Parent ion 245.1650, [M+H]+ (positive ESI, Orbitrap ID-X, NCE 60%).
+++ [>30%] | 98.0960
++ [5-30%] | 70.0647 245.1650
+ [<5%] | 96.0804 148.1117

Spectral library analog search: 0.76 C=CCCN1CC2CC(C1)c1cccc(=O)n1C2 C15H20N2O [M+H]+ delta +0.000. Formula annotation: C15H20N2O. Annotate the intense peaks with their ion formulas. 98.0960 C6H12N+; 96.0804 C6H10N+; 70.0647 C4H8N+. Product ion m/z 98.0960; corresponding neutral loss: C9H9NO. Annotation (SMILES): O=c1cccc2n1CC1CC2CN2CCCCC12. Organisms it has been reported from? Lupinus pusillus, Lupinus latifolius, Lupinus albus and 142 more.
